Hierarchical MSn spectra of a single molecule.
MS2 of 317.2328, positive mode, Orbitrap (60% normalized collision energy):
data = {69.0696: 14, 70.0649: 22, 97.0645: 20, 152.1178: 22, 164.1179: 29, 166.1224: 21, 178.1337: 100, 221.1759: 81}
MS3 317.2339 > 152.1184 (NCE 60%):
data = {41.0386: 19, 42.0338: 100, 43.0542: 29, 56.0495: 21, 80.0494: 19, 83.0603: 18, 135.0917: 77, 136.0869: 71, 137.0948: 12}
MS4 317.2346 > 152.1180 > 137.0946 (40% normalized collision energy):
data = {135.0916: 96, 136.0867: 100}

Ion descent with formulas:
C18H29N4O+ -(C10H15NO)-> C8H14N3+ -(CH3)-> C7H11N3+
adduct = [M+H]+
formula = C18H28N4O
smiles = Cc1cc(N2CCN(C(=O)C3CC3(C)C)CC2)nc(C(C)C)n1
